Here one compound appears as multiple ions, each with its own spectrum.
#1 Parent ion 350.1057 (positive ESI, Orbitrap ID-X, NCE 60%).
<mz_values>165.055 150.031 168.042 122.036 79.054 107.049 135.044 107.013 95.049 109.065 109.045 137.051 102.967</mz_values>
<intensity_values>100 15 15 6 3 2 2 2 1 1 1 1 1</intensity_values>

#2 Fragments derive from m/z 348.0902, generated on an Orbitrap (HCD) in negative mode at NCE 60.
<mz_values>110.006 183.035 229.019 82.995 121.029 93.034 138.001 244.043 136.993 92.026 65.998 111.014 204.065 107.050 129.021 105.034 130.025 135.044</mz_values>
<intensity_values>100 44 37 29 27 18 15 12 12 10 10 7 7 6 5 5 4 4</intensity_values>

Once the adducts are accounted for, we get 349.0984 from 350.1057 as [M+H]+, 349.0975 from 348.0902 as [M-H]-.
Q: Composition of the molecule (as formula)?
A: C17H19NO5S
Q: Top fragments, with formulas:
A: from the [M+H]+ precursor, 165.055 C9H9O3+; 150.031 C8H6O3+; 122.036 C7H6O2+
Q: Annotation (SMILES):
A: CCOC(=O)c1sc(NC(=O)c2c(OC)cccc2OC)cc1C
